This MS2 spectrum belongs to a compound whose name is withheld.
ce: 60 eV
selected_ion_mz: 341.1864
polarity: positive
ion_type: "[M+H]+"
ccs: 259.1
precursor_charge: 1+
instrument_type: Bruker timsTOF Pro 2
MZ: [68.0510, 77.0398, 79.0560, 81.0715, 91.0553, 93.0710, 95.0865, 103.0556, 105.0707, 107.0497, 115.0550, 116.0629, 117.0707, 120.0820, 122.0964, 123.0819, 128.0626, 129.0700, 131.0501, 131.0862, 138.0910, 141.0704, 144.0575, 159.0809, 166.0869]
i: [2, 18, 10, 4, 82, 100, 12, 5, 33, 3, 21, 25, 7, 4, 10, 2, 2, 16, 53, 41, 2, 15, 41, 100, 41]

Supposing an [M+H]+ ion, M works out to 341.1864 - 1.0073 = 340.1791 Da.
Accurate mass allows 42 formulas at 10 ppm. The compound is C20H24N2O3 (+1.3 ppm, 10 rings plus double bonds).
Diagnostic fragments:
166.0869 C9H12NO2+, loss of C11H13NO
159.0809 C11H11O+, loss of C9H14N2O2
144.0575 C10H8O+, loss of C10H17N2O2
131.0862 C10H11+, loss of C10H14N2O3
131.0501 C9H7O+, loss of C11H18N2O2
93.0710 C7H9+, loss of C13H16N2O3
91.0553 C7H7+, loss of C13H18N2O3
Structure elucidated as Cc1c(C(C)NC(=O)N2CC3CC4CC3C2C4O)oc2ccccc12; its formula is C20H24N2O3.
